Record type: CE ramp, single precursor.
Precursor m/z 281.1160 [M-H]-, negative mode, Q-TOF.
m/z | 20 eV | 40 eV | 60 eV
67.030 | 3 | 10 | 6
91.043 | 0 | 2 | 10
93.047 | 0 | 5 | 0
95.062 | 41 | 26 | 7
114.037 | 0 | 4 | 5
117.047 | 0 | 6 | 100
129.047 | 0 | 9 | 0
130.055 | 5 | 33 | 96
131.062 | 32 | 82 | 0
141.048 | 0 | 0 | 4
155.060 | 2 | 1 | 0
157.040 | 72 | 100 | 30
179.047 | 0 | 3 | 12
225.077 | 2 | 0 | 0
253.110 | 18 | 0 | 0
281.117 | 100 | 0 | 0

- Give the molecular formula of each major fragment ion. 95.062 C5H7N2-, 67.030 C3H3N2-
- Write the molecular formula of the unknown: C14H14N6O
- Structure, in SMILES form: n1ccn(-c2ccc(NC(=O)c3cnn(CC)c3)cc2)n1
